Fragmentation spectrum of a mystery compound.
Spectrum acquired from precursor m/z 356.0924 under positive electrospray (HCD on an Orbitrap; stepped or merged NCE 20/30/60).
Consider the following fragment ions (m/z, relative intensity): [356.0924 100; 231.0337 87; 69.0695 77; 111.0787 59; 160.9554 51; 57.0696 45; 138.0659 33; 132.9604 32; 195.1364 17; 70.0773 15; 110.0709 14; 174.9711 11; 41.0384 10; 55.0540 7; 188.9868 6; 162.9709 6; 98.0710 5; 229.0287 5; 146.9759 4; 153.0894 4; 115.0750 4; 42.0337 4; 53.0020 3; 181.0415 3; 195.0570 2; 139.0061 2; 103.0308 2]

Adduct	[M+H]+
Formula	C16H19Cl2N3O2
Smiles	Clc1ccc(OC(C(=O)C(C)(C)C)n2nc(C)nc2C)c(Cl)c1
